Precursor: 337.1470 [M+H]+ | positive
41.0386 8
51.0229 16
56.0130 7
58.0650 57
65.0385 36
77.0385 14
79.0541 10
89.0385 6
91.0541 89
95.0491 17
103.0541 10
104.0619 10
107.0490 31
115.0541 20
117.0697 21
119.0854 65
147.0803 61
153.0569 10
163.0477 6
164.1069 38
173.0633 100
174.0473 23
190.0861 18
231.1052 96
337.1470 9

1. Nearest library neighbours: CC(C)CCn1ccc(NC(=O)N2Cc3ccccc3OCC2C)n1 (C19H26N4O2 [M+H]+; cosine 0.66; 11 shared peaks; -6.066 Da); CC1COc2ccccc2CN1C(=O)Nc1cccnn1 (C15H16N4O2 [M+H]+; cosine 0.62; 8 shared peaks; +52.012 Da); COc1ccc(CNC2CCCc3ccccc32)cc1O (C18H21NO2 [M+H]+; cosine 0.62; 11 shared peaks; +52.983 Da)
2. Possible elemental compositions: C16H18F2N4O2 (-0.2 ppm), C12H23F3O7 (+0.4 ppm), C20H26Cl2 (-4.3 ppm); 29 CHNOPSFCl formulas within 5 ppm
3. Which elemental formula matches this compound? C16H18F2N4O2
4. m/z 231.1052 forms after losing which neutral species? C7H6O
5. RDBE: 9
6. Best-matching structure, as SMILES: O1CC(C)N(C(=O)Nc2ccn(CC(F)F)n2)Cc2ccccc21
7. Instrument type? Orbitrap ID-X, MSn scans merged into one pseudo-MS2
8. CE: stepped or merged NCE 20/30/40/60
